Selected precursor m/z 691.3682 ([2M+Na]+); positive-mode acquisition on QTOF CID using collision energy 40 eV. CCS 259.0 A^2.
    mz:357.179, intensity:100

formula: C18H26N2O4
